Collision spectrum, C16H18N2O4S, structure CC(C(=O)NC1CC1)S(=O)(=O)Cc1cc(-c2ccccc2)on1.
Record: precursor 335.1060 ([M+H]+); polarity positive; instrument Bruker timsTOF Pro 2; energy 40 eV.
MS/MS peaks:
278.048|72[C13H12NO4S+]  247.099|23  186.092|50  159.068|232[C10H9NO+]  158.097|35  158.061|248[C10H8NO+]  153.030|24  143.073|24  131.050|73  130.066|971[C9H8N+]  123.093|95  117.071|47  115.055|69  105.034|999  104.051|23  103.055|330  98.061|51[C5H8NO+]  95.062|21  91.055|47  77.040|174[C6H5+]
CCS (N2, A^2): 178.5
